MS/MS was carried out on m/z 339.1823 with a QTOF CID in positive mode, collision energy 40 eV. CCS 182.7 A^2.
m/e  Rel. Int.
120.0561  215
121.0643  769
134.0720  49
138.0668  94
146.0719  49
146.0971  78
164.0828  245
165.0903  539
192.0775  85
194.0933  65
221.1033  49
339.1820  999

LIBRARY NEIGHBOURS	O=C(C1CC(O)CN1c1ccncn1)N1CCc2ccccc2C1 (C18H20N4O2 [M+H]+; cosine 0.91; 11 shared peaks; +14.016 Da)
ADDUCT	[M+H]+
NEUTRAL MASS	338.1743
CANDIDATE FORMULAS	C16H31FO2S2 (+0.2 ppm), C19H22N4O2 (+2.2 ppm), C13H24F2N4O4 (-4.5 ppm), C12H19FN10O (+6.8 ppm), C9H26N10S2 (-9.8 ppm); 38 CHNOPSFCl formulas within 10 ppm
FORMULA	C19H22N4O2
PRECURSOR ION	C19H23N4O2+
FRAGMENTS	192.0775 C9H10N3O2+; 164.0828 C8H10N3O+; 146.0971 C10H12N+; 138.0668 C6H8N3O+; 120.0561 C6H6N3+
SMILES	Cc1ccc2c(c1)CN(C(=O)C1CC(O)CN1c1ccncn1)CC2
NAME	5-(7-methyl-1,2,3,4-tetrahydroisoquinoline-2-carbonyl)-1-(pyrimidin-4-yl)pyrrolidin-3-ol
